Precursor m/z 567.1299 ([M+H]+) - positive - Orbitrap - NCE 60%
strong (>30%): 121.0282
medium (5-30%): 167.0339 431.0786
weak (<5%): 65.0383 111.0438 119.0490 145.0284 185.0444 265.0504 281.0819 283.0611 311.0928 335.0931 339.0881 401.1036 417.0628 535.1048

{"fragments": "535.1048 C31H19O9+, 431.0786 C24H15O8+, 283.0611 C16H11O5+, 145.0284 C9H5O2+, 65.0383 C5H5+", "neutral_losses": "CH4O (methanol) to 535.1048", "formula": "C32H22O10", "class": "Flavonoids / Biflavonoids and polyflavonoids", "smiles": "COc1cc(O)c2c(=O)cc(-c3ccc(OC)c(-c4c(O)cc(O)c5c(=O)cc(-c6ccc(O)cc6)oc45)c3)oc2c1", "name": "Ginkgetin"}
